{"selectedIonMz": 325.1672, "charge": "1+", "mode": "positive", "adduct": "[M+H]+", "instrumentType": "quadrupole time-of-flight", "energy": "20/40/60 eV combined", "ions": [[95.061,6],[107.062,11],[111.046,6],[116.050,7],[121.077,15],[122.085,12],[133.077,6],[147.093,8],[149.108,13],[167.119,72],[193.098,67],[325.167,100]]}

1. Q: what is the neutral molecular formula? C18H20N4O2
2. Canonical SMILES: C(NC(=O)C1CCCOC1c1nccn1C)c1cccc(C#N)c1
